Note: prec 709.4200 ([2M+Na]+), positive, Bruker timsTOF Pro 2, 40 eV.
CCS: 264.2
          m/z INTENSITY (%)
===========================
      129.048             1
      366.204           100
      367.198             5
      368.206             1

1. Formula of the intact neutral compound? C21H29NO3
2. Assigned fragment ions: 366.204 C21H29NNaO3+
